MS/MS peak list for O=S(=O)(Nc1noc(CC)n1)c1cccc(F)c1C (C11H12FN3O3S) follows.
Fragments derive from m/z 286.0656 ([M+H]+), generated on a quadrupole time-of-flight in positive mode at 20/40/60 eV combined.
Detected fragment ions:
peakList = [(109.045, 100), (286.066, 65), (166.078, 47), (83.030, 31), (230.040, 16), (124.057, 10), (151.054, 10), (173.007, 8)]
